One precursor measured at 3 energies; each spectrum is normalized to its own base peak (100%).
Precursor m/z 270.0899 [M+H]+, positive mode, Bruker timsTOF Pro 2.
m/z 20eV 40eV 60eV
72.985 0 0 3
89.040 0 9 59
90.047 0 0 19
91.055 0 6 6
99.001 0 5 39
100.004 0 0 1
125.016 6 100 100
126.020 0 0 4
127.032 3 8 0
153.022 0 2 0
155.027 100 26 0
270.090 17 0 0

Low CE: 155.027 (C8H8ClO+) most intense. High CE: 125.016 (C7H6Cl+) most intense.
{"fragments": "155.027 C8H8ClO+; 125.016 C7H6Cl+; 99.001 C5H4Cl+; 90.047 C7H6+; 89.040 C7H5+", "formula": "C13H16ClNO3", "smiles": "COc1ccc(Cl)cc1CN1CCCC1C(=O)O"}
